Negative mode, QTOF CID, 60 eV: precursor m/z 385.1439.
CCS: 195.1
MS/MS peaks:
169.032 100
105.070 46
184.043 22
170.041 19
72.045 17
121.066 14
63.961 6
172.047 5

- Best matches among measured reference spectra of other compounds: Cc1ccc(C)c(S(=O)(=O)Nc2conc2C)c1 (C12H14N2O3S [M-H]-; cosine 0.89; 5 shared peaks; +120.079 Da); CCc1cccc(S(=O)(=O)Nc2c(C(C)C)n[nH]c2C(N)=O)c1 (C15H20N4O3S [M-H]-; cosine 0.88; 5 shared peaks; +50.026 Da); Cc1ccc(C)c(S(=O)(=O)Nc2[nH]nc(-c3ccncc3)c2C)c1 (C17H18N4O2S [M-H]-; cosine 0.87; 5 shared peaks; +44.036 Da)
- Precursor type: [M+HCOO]-
- Formula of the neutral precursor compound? C16H24N2O4S
- Structural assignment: CCc1ccccc1S(=O)(=O)N1CCCC(O)(CC(=O)NC)C1
